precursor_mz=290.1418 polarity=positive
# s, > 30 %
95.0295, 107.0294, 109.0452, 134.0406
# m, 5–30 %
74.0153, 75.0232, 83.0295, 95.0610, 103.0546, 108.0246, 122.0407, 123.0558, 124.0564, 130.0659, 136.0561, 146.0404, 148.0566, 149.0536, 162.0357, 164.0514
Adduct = [M+H]+
Neutral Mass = 289.1339
Formula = C14H16FN5O
Precursor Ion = C14H17FN5O+
Fragments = 109.0452 C7H6F+, 95.0295 C6H4F+, 75.0232 C6H3+
Diagnostic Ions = 109.0452 = fluorobenzyl
Groups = amide, secondary amine, benzene ring, pyrrolidine, aryl fluoride
Name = 1-(4-fluorophenyl)-N-methyl-N-(pyrrolidin-3-yl)-1H-1,2,3-triazole-4-carboxamide
Smiles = CN(C(=O)c1cn(-c2ccc(F)cc2)nn1)C1CCNC1
Instrument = Bruker timsTOF Pro 2
Collision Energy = 60 eV
Ccs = 173.1
